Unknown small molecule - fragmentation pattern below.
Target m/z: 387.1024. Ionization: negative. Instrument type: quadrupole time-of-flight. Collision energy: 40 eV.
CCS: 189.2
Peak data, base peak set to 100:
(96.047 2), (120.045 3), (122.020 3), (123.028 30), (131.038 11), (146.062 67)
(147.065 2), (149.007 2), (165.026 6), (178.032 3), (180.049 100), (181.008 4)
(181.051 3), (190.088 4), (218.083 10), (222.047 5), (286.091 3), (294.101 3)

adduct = [M-H]-
precursor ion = C19H19N2O5S-
fragments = 180.049 C9H10NOS-; 146.062 C9H8NO-; 123.028 C7H7S-
formula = C19H20N2O5S
groups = carboxylic acid; amide; lactam; methoxy; benzene ring; thiophene
smiles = COc1ccc(CNC(=O)C2CC(=O)N(C)C2c2cccs2)cc1C(=O)O
